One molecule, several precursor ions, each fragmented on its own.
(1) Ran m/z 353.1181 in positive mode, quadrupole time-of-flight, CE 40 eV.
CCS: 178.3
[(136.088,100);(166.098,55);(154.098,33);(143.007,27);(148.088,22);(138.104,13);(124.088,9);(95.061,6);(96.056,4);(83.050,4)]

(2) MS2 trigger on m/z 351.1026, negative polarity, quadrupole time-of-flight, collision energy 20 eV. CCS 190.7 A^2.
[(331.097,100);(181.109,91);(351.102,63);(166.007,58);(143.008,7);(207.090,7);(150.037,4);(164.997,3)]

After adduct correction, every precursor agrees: 352.1108 from 353.1181 as [M+H]+, 352.1099 from 351.1026 as [M-H]-.
Neutral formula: C16H18ClFN4O2
Peak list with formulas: from the [M-H]- precursor, 331.097 C16H16ClN4O2-, 181.109 C8H13N4O-, 166.007 C8H5ClNO-, 150.037 C8H5FNO-, 143.008 C7H5ClF-
Structure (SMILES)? Cc1nnc(C2OCCC2CNC(=O)Cc2c(F)cccc2Cl)[nH]1
